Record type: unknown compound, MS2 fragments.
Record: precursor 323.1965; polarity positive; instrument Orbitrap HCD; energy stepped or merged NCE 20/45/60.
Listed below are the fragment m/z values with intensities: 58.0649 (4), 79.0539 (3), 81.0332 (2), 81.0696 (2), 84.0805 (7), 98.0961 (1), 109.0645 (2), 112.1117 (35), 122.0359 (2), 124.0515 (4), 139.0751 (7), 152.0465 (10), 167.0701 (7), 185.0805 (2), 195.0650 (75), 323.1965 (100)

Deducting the [M+H]+ adduct from the precursor gives 323.1965 - 1.0073 = 322.1892 Da.
Mass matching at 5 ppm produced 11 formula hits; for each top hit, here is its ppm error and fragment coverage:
C17H26N2O4 -0.1 ppm, 100%
C15H28F2N2OS +0.6 ppm, 92%
C10H26N8O2S -2.2 ppm, 92%
C10H23FN8O3 +4.7 ppm, 49%
C17H26N2O4 explains m/z 152.0465 as C8H8O3+, a fragment for which C10H26N8O2S has no subformula.
The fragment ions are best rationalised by C17H26N2O4 (delta -0.1 ppm, RDBE 6).
My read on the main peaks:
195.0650 C10H11O4+, loss of C7H16N2
167.0701 C9H11O3+, loss of C8H16N2O
152.0465 C8H8O3+, loss of C9H19N2O
139.0751 C8H11O2+, loss of C9H16N2O2
124.0515 C7H8O2+, loss of C10H19N2O2
112.1117 C7H14N+, loss of C10H13NO4
84.0805 C5H10N+, loss of C12H17NO4
79.0539 C6H7+, loss of C11H20N2O4
58.0649 C3H8N+, loss of C14H19NO4
Annotation: CCN1CCCC1CNC(=O)c1cc(OC)c(OC)c(OC)c1, C17H26N2O4
